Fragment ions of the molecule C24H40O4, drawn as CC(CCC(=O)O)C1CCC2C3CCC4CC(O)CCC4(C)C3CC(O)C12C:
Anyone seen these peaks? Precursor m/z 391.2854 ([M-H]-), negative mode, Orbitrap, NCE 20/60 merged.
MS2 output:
| m/z | rel. int. | ion |
|---|---|---|
| 327.2681 | 5 | C23H35O- |
| 343.2626 | 8 | C23H35O2- |
| 345.2784 | 12 | C23H37O2- |
| 355.2628 | 3 | C24H35O2- |
| 391.2838 | 100 | C24H39O4- |
